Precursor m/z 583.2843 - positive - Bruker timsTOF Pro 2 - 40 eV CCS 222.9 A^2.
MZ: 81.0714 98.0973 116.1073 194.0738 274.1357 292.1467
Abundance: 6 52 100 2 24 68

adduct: [2M+H]+
neutral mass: 291.1383
formula: C15H18FN3O2
precursor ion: C30H37F2N6O4+
smiles: C(NC(=O)NC1CCCCC1O)c1cc(C#N)ccc1F
name: 1-[(5-cyano-2-fluorophenyl)methyl]-3-(2-hydroxycyclohexyl)urea
